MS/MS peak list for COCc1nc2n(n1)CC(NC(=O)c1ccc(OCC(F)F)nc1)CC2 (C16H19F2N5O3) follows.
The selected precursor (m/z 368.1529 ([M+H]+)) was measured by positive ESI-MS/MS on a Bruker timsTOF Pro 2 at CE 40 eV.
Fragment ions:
134.0721 100
186.0369 24 C8H6F2NO2+
267.0946 8
Ion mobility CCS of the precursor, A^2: 193.1
